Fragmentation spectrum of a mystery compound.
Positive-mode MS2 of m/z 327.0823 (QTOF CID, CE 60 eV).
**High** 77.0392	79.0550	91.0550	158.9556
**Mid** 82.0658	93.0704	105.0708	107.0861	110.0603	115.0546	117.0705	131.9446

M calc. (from [M+H]+): 327.0823 - 1.0073 = 326.0750 Da
Allowing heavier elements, C13H19BrN4O fits at +2.5 ppm (RDBE 6).
Annotated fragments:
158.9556 C4H4BrN2+, loss of C9H16N2O
93.0704 C7H9+, loss of C6H11BrN4O
91.0550 C7H7+, loss of C6H13BrN4O
79.0550 C6H7+, loss of C7H13BrN4O
77.0392 C6H5+, loss of C7H15BrN4O
Taken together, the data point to C1CC(N)CCC12CC2C(=O)NCc1[nH]ncc1Br (C13H19BrN4O).
